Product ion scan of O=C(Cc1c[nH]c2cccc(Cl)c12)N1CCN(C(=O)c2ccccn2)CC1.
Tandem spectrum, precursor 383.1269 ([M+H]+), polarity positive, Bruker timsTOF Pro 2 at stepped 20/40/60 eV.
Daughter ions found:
**> 30 %** 149.071 [C8H9N2O+],164.027 [C9H7ClN+],192.114 [C10H14N3O+],383.128 [C20H20ClN4O2+]
**5–30 %** 78.034 [C5H4N+],105.045 [C6H5N2+],106.029 [C6H4NO+],128.050 [C9H6N+],174.103 [C10H12N3+]
**≤ 5 %** 129.058 [C9H7N+],175.090,192.021 [C10H7ClNO+]
